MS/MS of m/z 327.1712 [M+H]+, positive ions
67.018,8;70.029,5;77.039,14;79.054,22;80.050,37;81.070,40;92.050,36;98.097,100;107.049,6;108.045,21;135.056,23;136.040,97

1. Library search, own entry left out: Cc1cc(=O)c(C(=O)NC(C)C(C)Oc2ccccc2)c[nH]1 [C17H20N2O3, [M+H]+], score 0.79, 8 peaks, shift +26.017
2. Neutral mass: 326.1630
3. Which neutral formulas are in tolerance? C14H25F3N2OS (-0.1 ppm), C19H22N2O3 (+2.7 ppm), C17H19FN6 (-4.9 ppm), C14H31ClN2S2 (+6.8 ppm), C14H28F2N2S2 (-7.0 ppm); 40 CHNOPSFCl formulas within 10 ppm
4. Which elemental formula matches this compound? C19H22N2O3
5. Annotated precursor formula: C19H23N2O3+
6. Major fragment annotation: 136.040 C7H6NO2+, 98.097 C6H12N+, 81.070 C6H9+
7. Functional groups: amide; benzene ring; pyridine
8. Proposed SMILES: Cc1cc(=O)c(C(=O)NC2CCCCC2Oc2ccccc2)c[nH]1
9. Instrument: Bruker timsTOF Pro 2
10. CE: 60 eV
11. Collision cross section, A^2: 178.2
